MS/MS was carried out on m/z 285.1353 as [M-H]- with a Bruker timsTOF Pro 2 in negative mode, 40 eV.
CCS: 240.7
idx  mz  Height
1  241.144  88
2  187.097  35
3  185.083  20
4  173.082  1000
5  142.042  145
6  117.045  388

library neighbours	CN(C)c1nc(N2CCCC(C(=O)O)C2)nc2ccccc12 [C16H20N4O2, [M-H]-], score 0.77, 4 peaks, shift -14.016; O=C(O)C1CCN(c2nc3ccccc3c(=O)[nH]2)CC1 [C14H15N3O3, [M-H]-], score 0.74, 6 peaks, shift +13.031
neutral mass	286.1430
formula	C15H18N4O2
groups	carboxylic acid; benzene ring; piperidine; pyrimidine
smiles	CNc1nc(N2CCCC(C(=O)O)C2)nc2ccccc12
